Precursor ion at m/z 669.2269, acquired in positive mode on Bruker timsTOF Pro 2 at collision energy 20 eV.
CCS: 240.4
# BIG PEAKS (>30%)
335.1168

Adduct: [2M+H]+
Formula: C15H18N4O3S
Precursor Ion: C30H37N8O6S2+
